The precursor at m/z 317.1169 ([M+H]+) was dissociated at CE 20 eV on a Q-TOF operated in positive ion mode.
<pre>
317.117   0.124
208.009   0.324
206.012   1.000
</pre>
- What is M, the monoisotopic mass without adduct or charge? 316.1091
- Formula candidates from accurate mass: C16H17ClN4O (+1.7 ppm), C12H22ClFO6 (+2.3 ppm), C11H19F3N2O3S (+8.8 ppm); 61 CHNOPSFCl formulas within 10 ppm
- Write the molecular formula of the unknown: C16H17ClN4O
- Annotate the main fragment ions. 206.012 C9H5ClN3O+
- Ring/double-bond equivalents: 10
- Which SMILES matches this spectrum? O=C(c1cc(Cl)ccc1-n1cncn1)N1CC2CCCC2C1
- Name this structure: 1-{2-[(3aR,6aS)-octahydrocyclopenta[c]pyrrole-2-carbonyl]-4-chlorophenyl}-1H-1,2,4-triazole
